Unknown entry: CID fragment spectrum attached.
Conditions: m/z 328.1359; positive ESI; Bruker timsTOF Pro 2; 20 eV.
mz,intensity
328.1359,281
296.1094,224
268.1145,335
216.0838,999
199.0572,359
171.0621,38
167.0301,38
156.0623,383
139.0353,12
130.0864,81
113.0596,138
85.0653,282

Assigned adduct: [M+H]+. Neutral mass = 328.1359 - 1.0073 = 327.1286 Da.
Accurate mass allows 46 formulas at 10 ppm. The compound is C16H19F2NO4 (+1.3 ppm, 7 rings plus double bonds).
Given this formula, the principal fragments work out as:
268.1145 C14H16F2NO2+, loss of C2H4O2
216.0838 C10H12F2NO2+, loss of C6H8O2
199.0572 C10H9F2O2+, loss of C6H11NO2
156.0623 C8H8F2N+, loss of C8H12O4
85.0653 C5H9O+, loss of C11H11F2NO3
These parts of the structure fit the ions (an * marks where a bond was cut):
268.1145 *C(C)(NC(=O)C1CCOCC1)c1cc(F)ccc1F
216.0838 *NC(C)(C(=O)OC)c1cc(F)ccc1F
199.0572 *C(C)(C(=O)OC)c1cc(F)ccc1F
156.0623 *NC(*)(C)c1cc(F)ccc1F
These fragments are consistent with methyl 2-(2,5-difluorophenyl)-2-[(oxan-4-yl)formamido]propanoate, C16H19F2NO4 (COC(=O)C(C)(NC(=O)C1CCOCC1)c1cc(F)ccc1F).
